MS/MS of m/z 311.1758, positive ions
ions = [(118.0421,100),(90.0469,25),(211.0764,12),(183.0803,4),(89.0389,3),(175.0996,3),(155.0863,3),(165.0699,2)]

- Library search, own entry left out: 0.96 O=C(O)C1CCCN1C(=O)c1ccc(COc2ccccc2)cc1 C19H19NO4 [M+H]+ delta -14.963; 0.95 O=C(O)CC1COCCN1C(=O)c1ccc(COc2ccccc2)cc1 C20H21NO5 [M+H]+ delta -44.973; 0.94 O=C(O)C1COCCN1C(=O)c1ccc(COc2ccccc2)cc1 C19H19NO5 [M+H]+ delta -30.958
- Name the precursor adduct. [M+H]+
- Determine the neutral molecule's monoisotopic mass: 310.1681
- Formula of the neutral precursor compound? C19H22N2O2
- Annotate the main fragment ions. 211.0764 C14H11O2+; 183.0803 C13H11O+; 118.0421 C8H6O+; 90.0469 C7H6+
- Can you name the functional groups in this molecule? amide; secondary amine; benzene ring
- Which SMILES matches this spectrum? O=C(c1ccc(COc2ccccc2)cc1)N1CCCNCC1
- MS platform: Bruker timsTOF Pro 2
- Energy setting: 40 eV
- Collision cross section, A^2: 186.8
